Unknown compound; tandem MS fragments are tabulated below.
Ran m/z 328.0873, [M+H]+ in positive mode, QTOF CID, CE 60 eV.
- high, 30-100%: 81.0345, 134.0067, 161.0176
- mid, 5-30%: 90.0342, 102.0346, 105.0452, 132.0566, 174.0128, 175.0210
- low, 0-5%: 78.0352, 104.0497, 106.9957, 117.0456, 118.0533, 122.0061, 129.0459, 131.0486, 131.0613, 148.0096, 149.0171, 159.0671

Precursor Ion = C15H14N5O2S+
Formula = C15H13N5O2S
Rdbe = 12
Smiles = c1ccc2c(c1)[nH]c1nnc(SCC(=O)NCc3ccco3)n12
